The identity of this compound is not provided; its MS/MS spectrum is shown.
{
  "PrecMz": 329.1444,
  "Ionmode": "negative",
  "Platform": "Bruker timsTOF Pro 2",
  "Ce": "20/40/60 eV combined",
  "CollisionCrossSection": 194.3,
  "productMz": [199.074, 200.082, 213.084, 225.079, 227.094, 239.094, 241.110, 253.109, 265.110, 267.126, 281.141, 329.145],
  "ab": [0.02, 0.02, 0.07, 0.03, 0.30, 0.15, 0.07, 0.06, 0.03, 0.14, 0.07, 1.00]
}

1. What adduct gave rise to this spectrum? [M-H]-
2. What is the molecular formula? C17H22N4OS
3. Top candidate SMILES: CSCC1CCN(c2ccc(-c3nc(C)c(C)c(=O)[nH]3)cn2)C1
